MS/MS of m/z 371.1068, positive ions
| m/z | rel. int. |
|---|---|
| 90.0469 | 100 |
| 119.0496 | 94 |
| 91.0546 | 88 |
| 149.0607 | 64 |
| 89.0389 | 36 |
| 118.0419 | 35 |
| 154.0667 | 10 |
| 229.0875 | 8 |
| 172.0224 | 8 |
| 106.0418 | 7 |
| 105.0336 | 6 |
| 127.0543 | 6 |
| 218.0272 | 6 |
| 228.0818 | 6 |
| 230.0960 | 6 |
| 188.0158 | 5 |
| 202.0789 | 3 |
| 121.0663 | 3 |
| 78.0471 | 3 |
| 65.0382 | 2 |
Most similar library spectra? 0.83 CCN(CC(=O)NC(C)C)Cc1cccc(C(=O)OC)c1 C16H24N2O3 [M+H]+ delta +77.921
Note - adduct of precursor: [M+NH4]+
What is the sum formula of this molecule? C19H15NO4S
Suggested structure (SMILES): COC(=O)c1cccc(CN2c3cccc4cccc(c34)S2(=O)=O)c1
Instrument: Bruker timsTOF Pro 2
CE: 60 eV
Collision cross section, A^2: 187.1
